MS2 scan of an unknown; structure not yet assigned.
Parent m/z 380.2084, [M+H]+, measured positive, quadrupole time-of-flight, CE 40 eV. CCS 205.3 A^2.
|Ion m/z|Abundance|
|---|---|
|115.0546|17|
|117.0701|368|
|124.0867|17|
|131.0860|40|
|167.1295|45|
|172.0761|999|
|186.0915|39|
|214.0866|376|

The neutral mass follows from [M+H]+ as 380.2084 - 1.0073 = 379.2011 Da.
Accurate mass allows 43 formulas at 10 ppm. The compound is C21H25N5O2 (+0.8 ppm, 12 rings plus double bonds).
Main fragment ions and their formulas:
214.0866 C13H12NO2+, loss of C8H14N4
186.0915 C12H12NO+, loss of C9H14N4O
172.0761 C11H10NO+, loss of C10H16N4O
167.1295 C8H15N4+, loss of C13H11NO2
Here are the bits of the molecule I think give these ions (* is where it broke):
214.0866 *C(=O)CCc1ncc(-c2ccc(C)cc2)o1
186.0915 *CCc1ncc(-c2ccc(C)cc2)o1
172.0761 *Cc1ncc(-c2ccc(C)cc2)o1
167.1295 *N1CCN(c2cnn(C)c2)CC1
The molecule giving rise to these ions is Cc1ccc(-c2cnc(CCC(=O)N3CCN(c4cnn(C)c4)CC3)o2)cc1 (C21H25N5O2).
